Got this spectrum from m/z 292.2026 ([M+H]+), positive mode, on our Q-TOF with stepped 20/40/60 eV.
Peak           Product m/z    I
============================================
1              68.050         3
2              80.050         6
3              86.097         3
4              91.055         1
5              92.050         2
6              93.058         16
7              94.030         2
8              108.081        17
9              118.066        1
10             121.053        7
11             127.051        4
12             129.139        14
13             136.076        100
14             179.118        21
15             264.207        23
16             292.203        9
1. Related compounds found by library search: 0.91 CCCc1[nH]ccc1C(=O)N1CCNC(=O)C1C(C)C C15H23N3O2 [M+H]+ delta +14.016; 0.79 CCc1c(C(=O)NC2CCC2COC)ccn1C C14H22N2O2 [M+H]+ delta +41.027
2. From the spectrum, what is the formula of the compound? C16H25N3O2
3. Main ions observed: 264.207 C15H26N3O+; 179.118 C10H15N2O+; 136.076 C8H10NO+; 129.139 C7H17N2+; 121.053 C7H7NO+; 108.081 C7H10N+; 93.058 C6H7N+; 80.050 C5H6N+
4. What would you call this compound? 3-(2-methylpropyl)-4-[2-(propan-2-yl)-1H-pyrrole-3-carbonyl]piperazin-2-one
5. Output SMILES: CC(C)CC1C(=O)NCCN1C(=O)c1cc[nH]c1C(C)C
